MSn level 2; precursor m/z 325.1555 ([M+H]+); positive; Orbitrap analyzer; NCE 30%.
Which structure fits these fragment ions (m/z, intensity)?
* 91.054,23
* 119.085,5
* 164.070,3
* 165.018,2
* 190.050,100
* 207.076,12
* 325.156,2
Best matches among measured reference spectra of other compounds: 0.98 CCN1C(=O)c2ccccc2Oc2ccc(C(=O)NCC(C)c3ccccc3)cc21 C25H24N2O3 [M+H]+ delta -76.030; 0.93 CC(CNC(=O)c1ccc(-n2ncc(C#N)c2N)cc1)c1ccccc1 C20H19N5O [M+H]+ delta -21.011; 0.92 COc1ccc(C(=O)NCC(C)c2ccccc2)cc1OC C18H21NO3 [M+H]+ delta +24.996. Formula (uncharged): C19H20N2O3. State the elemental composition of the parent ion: C19H21N2O3+. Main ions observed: 207.076 C10H11N2O3+; 190.050 C10H8NO3+; 164.070 C9H10NO2+; 119.085 C9H11+; 91.054 C7H7+. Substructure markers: 91.054 = benzyl/tropylium. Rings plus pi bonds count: 11. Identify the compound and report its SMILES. CC(CNC(=O)c1ccc2c(c1)C(=O)NCCO2)c1ccccc1. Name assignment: 5-oxo-N-(2-phenylpropyl)-2,3,4,5-tetrahydro-1,4-benzoxazepine-7-carboxamide.
